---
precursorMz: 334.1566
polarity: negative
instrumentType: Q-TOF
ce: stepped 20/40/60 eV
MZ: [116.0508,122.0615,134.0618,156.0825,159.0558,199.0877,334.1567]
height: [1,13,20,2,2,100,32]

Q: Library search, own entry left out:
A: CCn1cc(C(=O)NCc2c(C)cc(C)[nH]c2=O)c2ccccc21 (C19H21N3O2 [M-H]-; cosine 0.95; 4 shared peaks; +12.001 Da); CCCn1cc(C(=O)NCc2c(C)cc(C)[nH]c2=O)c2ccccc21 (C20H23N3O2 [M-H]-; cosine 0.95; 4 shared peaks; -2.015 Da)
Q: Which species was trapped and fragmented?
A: [M-H]-
Q: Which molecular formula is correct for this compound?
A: C20H21N3O2
Q: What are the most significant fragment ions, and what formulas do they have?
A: 199.0877 C12H11N2O-, 134.0618 C8H8NO-, 122.0615 C7H8NO-
Q: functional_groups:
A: amide; benzene ring; pyridine; indole
Q: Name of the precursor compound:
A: N-[(4,6-dimethyl-2-oxo-1,2-dihydropyridin-3-yl)methyl]-1-(prop-2-en-1-yl)-1H-indole-3-carboxamide
Q: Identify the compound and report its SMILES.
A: C=CCn1cc(C(=O)NCc2c(C)cc(C)[nH]c2=O)c2ccccc21
